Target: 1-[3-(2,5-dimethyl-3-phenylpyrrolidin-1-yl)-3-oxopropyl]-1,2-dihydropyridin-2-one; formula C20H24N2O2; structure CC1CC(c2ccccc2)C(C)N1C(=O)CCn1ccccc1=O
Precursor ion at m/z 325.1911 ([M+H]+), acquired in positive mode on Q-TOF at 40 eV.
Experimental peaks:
91.0545	13
96.0446	73
98.0601	20
105.0699	12
117.0702	100
131.0860	9
134.0968	6
150.0553	21
159.1176	30
174.1283	40
176.1437	14
230.1544	99
Collision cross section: 179.8
